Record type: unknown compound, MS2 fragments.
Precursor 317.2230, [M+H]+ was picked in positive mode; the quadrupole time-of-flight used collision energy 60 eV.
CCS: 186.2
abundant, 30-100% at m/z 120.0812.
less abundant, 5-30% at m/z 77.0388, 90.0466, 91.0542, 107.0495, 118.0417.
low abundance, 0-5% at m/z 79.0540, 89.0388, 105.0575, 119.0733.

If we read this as [M+H]+, the neutral should be 317.2230 - 1.0073 = 316.2157 Da.
Formula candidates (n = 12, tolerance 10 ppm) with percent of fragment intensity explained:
C12H28N8S -0.1 ppm, 88%
C19H28N2O2 +2.0 ppm, 99%
C12H25FN8O +6.9 ppm, 98%
C14H26F2N6 -9.4 ppm, 90%
C17H27F3N2 +9.8 ppm, 88%
Taking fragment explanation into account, C19H28N2O2 ranks highest (+2.0 ppm; RDBE 7).
Identify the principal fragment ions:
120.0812 C8H10N+, loss of C11H19NO2
118.0417 C8H6O+, loss of C11H23N2O
107.0495 C7H7O+, loss of C12H22N2O
91.0542 C7H7+, loss of C12H22N2O2; benzyl/tropylium
90.0466 C7H6+, loss of C12H23N2O2
Identified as N-methyl-4-{[N-methyl-2-(3-methylcyclohexyl)acetamido]methyl}benzamide (C19H28N2O2); SMILES: CNC(=O)c1ccc(CN(C)C(=O)CC2CCCC(C)C2)cc1
